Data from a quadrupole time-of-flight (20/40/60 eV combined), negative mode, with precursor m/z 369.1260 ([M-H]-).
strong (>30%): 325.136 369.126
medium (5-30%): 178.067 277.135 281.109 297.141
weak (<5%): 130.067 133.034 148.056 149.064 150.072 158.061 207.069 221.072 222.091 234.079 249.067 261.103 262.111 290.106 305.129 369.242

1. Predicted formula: C20H19FN2O4
2. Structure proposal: CN(Cc1ccc(C(=O)O)cc1)C(=O)c1cc(N2CCCC2=O)ccc1F
